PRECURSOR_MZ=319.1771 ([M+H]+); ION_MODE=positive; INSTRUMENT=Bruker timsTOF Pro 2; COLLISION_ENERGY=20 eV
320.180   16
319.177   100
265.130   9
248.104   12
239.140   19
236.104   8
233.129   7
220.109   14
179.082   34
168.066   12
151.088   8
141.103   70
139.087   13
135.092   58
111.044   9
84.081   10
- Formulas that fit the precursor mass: C16H22N4O3 (+2.0 ppm), C14H27N2O4P (-3.2 ppm), C12H26F3N2O2P (+4.5 ppm); 23 CHNOPSFCl formulas within 10 ppm
- Suggest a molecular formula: C16H22N4O3
- Main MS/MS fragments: 179.082 C9H11N2O2+, 141.103 C7H13N2O+, 135.092 C8H11N2+
- Resolved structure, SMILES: c1[nH]ncc1C1OCCCC1C(=O)N1CC(=O)N(CC2CC2)C1
- Name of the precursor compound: 3-(cyclopropylmethyl)-1-[(2R,3R)-2-(1H-pyrazol-4-yl)oxane-3-carbonyl]imidazolidin-4-one
